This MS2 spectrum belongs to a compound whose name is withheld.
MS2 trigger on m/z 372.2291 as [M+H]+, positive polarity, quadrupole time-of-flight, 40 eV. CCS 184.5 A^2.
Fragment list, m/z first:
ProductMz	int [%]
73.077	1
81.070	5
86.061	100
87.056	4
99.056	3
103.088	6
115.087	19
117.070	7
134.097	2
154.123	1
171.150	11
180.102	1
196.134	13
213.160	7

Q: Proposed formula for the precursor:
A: C21H30N3O3+
Q: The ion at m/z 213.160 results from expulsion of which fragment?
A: C10H9NO
Q: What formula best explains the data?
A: C21H29N3O3
Q: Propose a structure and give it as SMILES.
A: CC(=O)N1CCN(C(=O)NC2Cc3ccccc3C2)CCC12CCOCC2
